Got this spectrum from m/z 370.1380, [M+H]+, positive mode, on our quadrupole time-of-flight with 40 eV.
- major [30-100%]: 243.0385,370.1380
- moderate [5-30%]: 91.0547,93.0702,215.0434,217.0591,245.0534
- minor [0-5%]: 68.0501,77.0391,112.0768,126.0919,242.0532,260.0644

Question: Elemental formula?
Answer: C17H18F3N3O3
Question: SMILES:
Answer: O=C(c1ccc2c(c1)[nH]c(=O)n2CC(F)(F)F)N1C2CCC1CC(O)C2
